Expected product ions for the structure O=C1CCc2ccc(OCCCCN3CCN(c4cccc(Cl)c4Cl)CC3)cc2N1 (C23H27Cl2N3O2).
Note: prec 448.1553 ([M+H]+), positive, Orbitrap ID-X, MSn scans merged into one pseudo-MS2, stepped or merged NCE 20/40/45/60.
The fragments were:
- ABUNDANT (>30%): 285.0918 / 98.0964 / 176.0706 / 164.0706 / 448.1559 / 118.0652 / 91.0543
- LESS ABUNDANT (5-30%): 56.0494
